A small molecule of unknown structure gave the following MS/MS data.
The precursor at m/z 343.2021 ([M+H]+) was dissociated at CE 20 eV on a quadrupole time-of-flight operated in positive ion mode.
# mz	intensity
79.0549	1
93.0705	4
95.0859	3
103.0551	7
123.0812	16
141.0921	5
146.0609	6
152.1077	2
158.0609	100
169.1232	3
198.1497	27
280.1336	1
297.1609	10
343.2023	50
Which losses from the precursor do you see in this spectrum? C2H6O (ethanol) to 297.1609. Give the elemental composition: C20H26N2O3. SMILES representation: CCOC1CC(NCc2ncc(-c3ccccc3)o2)C12CCOCC2.
